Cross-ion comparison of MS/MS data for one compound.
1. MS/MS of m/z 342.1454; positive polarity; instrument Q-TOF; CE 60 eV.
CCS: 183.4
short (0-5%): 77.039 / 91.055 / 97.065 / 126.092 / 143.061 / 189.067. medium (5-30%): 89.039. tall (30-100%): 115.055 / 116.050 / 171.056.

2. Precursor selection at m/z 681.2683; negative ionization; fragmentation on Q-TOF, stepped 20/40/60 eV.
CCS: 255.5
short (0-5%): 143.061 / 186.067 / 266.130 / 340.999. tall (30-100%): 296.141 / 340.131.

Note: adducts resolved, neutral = 341.1381 from 342.1454 as [M+H]+; 341.1378 from 681.2683 as [2M-H]-.
{"formula": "C18H19N3O4", "fragments": "from the [2M-H]- precursor, 340.131 C18H18N3O4-, 296.141 C17H18N3O2-, 186.067 C10H8N3O-, 143.061 C9H7N2-", "smiles": "C1C2COCCC2(C(=O)O)CN1C(=O)c1cc(-c2ccccc2)[nH]n1"}
